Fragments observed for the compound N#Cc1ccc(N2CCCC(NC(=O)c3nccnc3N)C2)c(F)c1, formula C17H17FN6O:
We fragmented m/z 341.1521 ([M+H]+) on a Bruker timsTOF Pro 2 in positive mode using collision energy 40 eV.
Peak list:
<mz>94.041 147.036 149.052 161.052 173.052 175.068 201.083 203.099</mz>
<h>50 280 152 93 23 186 32 1000</h>
Collision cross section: 171.2
